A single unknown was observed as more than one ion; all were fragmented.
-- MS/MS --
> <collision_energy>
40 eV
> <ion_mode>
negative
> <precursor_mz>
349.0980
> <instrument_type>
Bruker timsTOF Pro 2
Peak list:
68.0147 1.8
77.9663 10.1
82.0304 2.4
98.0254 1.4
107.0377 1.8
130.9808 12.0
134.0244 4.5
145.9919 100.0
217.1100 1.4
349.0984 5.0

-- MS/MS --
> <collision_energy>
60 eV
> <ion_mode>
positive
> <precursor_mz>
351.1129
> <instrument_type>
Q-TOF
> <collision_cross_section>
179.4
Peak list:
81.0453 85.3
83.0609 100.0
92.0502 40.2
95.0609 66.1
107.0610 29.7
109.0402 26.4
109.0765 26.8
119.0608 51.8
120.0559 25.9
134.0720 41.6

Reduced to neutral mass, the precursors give 350.1053 from 349.0980 as [M-H]-; 350.1056 from 351.1129 as [M+H]+.
- What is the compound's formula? C15H18N4O4S
- Peak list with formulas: from the [M+H]+ precursor, 134.0720 C7H8N3+; 119.0608 C7H7N2+; 95.0609 C5H7N2+; 83.0609 C4H7N2+; 81.0453 C4H5N2+
- SMILES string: Cn1nccc1C1C(NS(=O)(=O)c2ccco2)CC(=O)N1C1CC1
